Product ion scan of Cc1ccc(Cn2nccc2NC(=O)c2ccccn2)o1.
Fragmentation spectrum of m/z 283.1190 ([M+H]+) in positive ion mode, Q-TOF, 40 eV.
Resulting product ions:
78.035 <177>,
95.050 <1000>,
106.030 <43>,
171.067 <73>,
201.078 <66>
Ion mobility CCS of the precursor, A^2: 243.7
